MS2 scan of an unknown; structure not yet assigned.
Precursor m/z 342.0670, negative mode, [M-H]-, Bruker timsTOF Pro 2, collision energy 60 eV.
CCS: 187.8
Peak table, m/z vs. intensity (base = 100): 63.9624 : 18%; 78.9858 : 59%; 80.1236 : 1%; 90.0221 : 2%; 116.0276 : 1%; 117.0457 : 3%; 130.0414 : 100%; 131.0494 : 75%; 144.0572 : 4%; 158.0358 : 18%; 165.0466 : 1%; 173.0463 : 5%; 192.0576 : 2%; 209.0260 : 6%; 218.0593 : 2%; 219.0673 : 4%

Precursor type [M-H]-; M(neutral) = 342.0670 + 1.0073 = 343.0743 Da.
Mass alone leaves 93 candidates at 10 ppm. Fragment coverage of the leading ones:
C15H13N5O3S +1.1 ppm, 100%
C12H14FN5O4S -2.3 ppm, 100%
C13H18N3O4PS -3.8 ppm, 98%
C14H18ClN3O3S -4.3 ppm, 97%
Candidate C15H13N5O3S preferred (+1.1 ppm, RDBE 12); candidates such as C12H14FN5O4S achieve the same coverage only with more heteroatom kinds.
Given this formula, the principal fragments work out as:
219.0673 C13H7N4-, loss of C2H5NO3S
173.0463 C8H5N4O-, loss of C7H7NO2S
158.0358 C8H4N3O-, loss of C7H8N2O2S
144.0572 C8H6N3-, loss of C7H6N2O3S
130.0414 C7H4N3-, loss of C8H8N2O3S
78.9858 CH3O2S-, loss of C14H9N5O
63.9624 O2S-, loss of C15H12N5O
Candidate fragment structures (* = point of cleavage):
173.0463 *c1noc(-c2cc(C#N)cn2C)n1
158.0358 *Nc1ccc(-c2noc(*)n2)cc1
78.9858 *S(C)(=O)=O
We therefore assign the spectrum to Cn1cc(C#N)cc1-c1nc(-c2ccc(NS(C)(=O)=O)cc2)no1, a compound of formula C15H13N5O3S.
